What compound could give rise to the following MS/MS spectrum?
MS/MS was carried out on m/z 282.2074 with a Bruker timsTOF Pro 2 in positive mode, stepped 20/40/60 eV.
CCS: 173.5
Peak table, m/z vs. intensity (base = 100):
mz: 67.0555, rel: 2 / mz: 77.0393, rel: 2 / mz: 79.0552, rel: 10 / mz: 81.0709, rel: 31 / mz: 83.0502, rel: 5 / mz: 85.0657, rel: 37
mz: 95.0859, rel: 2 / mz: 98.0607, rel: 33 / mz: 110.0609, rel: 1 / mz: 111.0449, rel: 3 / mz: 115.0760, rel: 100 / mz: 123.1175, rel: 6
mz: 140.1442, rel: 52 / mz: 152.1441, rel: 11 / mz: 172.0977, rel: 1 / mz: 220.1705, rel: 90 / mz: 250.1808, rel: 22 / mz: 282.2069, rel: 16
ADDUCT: [M+H]+
FORMULA: C16H27NO3
SMILES: O(C)C1(C(=O)NC2CC2C2CCCCC2)CCOCC1
